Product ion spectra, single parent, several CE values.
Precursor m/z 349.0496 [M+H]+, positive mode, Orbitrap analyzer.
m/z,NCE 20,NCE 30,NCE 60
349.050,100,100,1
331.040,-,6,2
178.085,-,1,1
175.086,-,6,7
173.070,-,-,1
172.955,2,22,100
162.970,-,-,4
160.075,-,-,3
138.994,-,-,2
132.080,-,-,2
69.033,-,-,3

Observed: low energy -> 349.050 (C17H15Cl2N2O2+) base peak; high energy -> 172.955 (C7H3Cl2O+) base peak.
Question: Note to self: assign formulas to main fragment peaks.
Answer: 172.955 C7H3Cl2O+
Question: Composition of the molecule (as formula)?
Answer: C17H14Cl2N2O2
Question: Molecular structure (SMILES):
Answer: O=C(Nc1ccc(N2CCCC2=O)cc1)c1ccc(Cl)c(Cl)c1
Question: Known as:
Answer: 3,4-dichloro-N-[4-(2-oxo-1-pyrrolidinyl)phenyl]benzamide
